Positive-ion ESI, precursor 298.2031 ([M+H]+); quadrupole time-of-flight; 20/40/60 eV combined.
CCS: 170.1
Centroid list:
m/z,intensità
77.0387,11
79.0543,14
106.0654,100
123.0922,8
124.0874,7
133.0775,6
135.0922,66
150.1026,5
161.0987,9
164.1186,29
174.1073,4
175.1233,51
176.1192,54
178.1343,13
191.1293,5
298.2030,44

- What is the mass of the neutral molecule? 297.1953
- Looking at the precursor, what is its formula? C17H24N5+
- Annotate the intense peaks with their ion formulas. 178.1343 C10H16N3+, 176.1192 C10H14N3+, 175.1233 C11H15N2+, 164.1186 C9H14N3+, 135.0922 C8H11N2+, 123.0922 C7H11N2+, 106.0654 C7H8N+, 77.0387 C6H5+
- Which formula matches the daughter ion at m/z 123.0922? C7H11N2+
- Product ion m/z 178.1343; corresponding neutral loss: C7H8N2
- What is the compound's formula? C17H23N5
- Rings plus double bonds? 9
- functional_groups: tertiary amine, aniline nitrogen, pyridine, pyrrolidine
- SMILES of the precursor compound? c1(CN2CCCC2c2ccc(N(C)C)nn2)ncccc1C
- Name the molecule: N,N-dimethyl-6-{1-[(3-methylpyridin-2-yl)methyl]pyrrolidin-2-yl}pyridazin-3-amine
